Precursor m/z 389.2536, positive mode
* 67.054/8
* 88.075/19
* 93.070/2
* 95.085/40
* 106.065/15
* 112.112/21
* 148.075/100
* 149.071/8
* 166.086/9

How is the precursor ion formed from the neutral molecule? [M+H]+
Formulas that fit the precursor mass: C16H32F4N4O2 (+0.5 ppm), C11H30F2N10O3 (-1.8 ppm), C21H32N4O3 (-2.9 ppm), C13H34ClFN8O2 (-3.6 ppm); 19 CHNOPSFCl formulas within 5 ppm
Predicted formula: C21H32N4O3
Write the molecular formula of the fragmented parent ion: C21H33N4O3+
Identify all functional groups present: amide; tertiary amine; urea; benzene ring; morpholine
Enter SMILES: CC(=O)Nc1cccc(CNC(=O)NCC2(N3CCOCC3)CCCCC2)c1
MS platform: Orbitrap ID-X
CE: NCE 60
